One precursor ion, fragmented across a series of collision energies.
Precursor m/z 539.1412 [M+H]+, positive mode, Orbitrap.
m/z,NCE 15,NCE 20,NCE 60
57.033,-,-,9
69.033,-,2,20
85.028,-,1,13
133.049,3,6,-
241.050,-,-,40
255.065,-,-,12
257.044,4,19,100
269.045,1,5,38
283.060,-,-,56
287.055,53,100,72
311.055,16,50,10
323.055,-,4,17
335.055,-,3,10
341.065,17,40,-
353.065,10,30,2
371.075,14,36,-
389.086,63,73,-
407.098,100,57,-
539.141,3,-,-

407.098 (C19H19O10+) rules the low-energy spectrum, and 257.044 (C14H9O5+) rules the high-energy one.
{"formula": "C24H26O14", "smiles": "O=c1c2cc(O)ccc2oc2cc(O)c(C3OC(CO)C(O)C(O)C3OC3OCC(O)(CO)C3O)c(O)c12", "name": "Sibiricaxanthone B", "reported_from": "Polygala sibirica, Polygala tenuifolia"}
